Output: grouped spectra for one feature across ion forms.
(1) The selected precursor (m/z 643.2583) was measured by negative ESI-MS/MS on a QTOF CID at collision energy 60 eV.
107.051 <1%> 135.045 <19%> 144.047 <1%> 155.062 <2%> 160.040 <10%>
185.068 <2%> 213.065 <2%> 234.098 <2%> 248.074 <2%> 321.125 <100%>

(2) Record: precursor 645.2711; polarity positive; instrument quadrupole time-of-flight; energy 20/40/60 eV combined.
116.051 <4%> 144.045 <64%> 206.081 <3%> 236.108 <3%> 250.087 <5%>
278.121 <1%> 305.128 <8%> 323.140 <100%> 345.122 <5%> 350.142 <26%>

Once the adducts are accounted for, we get 322.1328 from 643.2583 as [2M-H]-, 322.1319 from 645.2711 as [2M+H]+.
{"formula": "C19H18N2O3", "fragments": "from the [2M+H]+ precursor, 323.140 C19H19N2O3+, 305.128 C19H17N2O2+, 144.045 C9H6NO+, 116.051 C8H6N+", "smiles": "c1ccc(C2CN(C(=O)c3cccc4[nH]ccc34)CCO2)cc1O"}
